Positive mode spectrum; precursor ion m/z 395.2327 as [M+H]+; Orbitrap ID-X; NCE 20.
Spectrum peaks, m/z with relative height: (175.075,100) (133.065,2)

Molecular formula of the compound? C24H30N2O3. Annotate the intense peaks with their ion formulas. 175.075 C11H11O2+. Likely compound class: Organoheterocyclic compounds > Benzopyrans > 1-benzopyrans. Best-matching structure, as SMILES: Cc1cc(C)cc(C(=O)N(NC(=O)c2ccc3c(c2C)CCCO3)C(C)(C)C)c1. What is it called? chromafenozide.
